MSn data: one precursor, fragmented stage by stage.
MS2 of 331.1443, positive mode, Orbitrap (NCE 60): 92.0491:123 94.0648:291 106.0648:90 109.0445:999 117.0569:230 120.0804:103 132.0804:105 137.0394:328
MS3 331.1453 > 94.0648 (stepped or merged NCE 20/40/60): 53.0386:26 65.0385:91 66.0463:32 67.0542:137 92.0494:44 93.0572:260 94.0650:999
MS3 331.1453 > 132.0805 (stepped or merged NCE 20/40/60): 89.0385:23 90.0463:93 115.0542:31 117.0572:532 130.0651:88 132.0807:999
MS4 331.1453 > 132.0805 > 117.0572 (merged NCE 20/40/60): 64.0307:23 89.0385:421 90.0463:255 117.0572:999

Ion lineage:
C18H20FN2O3+ -(C12H12FNO3)-> C6H8N+
C18H20FN2O3+ -(C9H10FNO3)-> C9H10N+ -(CH3)-> C8H7N+
Adduct: [M+H]+
Formula: C18H19FN2O3
Smiles: O=C(NCC(CO)Cc1cccnc1)C1Cc2cc(F)ccc2O1
